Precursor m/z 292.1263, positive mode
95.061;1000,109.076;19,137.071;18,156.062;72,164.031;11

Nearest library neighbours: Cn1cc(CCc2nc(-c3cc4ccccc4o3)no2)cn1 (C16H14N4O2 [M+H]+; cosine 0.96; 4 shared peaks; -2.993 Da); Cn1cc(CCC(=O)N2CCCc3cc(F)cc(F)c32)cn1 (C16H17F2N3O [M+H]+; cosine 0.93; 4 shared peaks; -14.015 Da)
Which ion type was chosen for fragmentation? [M+H]+
Mass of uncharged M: 291.1183
Candidate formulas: C10H13N9O2 (-0.7 ppm), C15H15F2N3O (+2.4 ppm), C8H12F3N9 (+7.7 ppm); 25 CHNOPSFCl formulas within 10 ppm
Molecular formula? C15H15F2N3O
Main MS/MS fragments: 156.062 C8H8F2N+; 95.061 C5H7N2+
What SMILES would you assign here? Cn1cc(CCC(=O)N2CCc3c(F)ccc(F)c32)cn1
What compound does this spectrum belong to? 1-(4,7-difluoro-2,3-dihydro-1H-indol-1-yl)-3-(1-methyl-1H-pyrazol-4-yl)propan-1-one
MS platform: Bruker timsTOF Pro 2
Energy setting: 40 eV
Collision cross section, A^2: 170.1
